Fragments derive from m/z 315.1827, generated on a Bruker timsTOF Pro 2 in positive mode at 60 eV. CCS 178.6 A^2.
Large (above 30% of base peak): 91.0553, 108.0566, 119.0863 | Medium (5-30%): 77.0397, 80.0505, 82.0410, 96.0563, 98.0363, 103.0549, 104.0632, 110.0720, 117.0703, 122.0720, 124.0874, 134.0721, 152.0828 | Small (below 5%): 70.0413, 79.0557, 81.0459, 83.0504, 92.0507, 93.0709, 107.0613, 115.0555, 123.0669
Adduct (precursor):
[M+H]+
Suggest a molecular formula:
C17H22N4O2
Predicted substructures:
amide, benzene ring
Give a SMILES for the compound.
Cc1ccc(C)c(CC(=O)NCC2CCC(c3ncn[nH]3)O2)c1
